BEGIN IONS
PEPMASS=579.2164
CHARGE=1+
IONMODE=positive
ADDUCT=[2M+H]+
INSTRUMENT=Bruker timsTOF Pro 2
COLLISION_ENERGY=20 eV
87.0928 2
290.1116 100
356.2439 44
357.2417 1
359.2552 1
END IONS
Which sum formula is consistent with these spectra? C12H14F3N3O2. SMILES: NC1CCN(C(=O)Cn2cccc(C(F)(F)F)c2=O)C1.
